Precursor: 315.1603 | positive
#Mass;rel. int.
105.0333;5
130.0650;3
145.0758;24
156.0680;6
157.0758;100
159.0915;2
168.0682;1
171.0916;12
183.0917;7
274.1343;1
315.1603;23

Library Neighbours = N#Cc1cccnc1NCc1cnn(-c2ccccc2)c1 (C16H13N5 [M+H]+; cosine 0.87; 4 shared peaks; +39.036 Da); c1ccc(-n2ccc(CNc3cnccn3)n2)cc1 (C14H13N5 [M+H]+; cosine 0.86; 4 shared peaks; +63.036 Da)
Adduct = [M+H]+
Neutral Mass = 314.1531
Formula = C20H18N4
Fragments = 183.0917 C12H11N2+; 171.0916 C11H11N2+; 157.0758 C10H9N2+; 156.0680 C10H8N2+; 145.0758 C9H9N2+
Smiles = C1(n2c(C)nc3ccccc32)CN(c2ccnc3ccccc23)C1
Instrument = Orbitrap ID-X
Collision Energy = NCE 45%
